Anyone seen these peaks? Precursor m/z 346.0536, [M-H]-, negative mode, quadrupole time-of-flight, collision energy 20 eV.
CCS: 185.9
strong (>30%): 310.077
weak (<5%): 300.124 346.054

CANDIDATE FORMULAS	C15H14ClN5OS (+0.3 ppm), C9H15F2N3O7S (+2.9 ppm), C12H14FN3O6S (+6.2 ppm), C11H16ClF2NO7 (+7.3 ppm); 103 CHNOPSFCl formulas within 10 ppm
FORMULA	C15H14ClN5OS
FRAGMENTS	310.077 C15H12N5OS-
SMILES	Cn1ncc(C=C(Cl)c2nc3sc4c(c3c(=O)[nH]2)CCCC4)n1
